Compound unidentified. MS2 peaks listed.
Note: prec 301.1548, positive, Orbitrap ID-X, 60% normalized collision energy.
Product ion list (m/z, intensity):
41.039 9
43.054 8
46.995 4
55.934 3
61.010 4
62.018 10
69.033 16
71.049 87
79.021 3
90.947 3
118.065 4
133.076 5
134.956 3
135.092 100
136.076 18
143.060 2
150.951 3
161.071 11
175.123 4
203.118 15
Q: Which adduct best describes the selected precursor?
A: [M+H]+
Q: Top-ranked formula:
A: C17H20N2O3
Q: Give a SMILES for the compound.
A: O=C(Nc1ccc2c(c1)N(C(=O)C1CCCO1)CC2)C1CC1
